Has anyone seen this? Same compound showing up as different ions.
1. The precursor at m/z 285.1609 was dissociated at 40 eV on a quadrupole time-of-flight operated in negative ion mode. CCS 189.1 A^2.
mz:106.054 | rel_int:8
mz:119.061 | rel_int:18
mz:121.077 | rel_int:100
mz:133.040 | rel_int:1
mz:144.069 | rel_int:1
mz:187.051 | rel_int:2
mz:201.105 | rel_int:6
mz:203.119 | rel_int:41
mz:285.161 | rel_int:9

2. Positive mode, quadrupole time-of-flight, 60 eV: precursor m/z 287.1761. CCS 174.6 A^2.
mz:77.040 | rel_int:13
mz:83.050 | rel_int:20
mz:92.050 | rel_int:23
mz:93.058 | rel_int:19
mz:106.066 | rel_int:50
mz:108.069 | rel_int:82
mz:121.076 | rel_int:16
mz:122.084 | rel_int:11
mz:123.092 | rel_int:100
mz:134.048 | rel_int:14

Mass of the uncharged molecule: 286.1682 from 285.1609 as [M-H]-; 286.1688 from 287.1761 as [M+H]+.
FORMULA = C17H22N2O2
FRAGMENTS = from the [M+H]+ precursor, 123.092 C7H11N2+, 106.066 C7H8N+, 93.058 C6H7N+, 92.050 C6H6N+, 83.050 C5H7O+
SMILES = CC1CC1C(=O)Nc1cccc(N(C)C(=O)C2CC2C)c1
